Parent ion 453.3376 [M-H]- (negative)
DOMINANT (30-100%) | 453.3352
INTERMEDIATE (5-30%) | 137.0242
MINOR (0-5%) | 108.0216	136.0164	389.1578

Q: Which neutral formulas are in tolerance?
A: C30H46O3 (+0.4 ppm), C20H44F2N6O3 (+1.3 ppm), C27H47FO4 (-2.1 ppm), C23H43FN6O2 (+3.8 ppm); 15 CHNOPSFCl formulas within 5 ppm
Q: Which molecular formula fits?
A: C30H46O3
Q: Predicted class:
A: Lipids and lipid-like molecules > Prenol lipids > Triterpenoids
Q: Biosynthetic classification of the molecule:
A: Terpenoids / Triterpenoids / Lupane triterpenoids
Q: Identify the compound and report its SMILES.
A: C=C(C)C1CCC2(C(=O)O)CCC3(C)C(CCC4C5(C)CCC(=O)C(C)(C)C5CCC43C)C12
Q: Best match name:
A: Betulonic acid
Q: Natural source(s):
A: Viscum coloratum, Monteverdia cuzcoina, Maytenus boaria, Ficus microcarpa and others
Q: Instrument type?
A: Orbitrap ID-X, MSn scans merged into one pseudo-MS2
Q: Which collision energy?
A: stepped or merged NCE 20/40/60
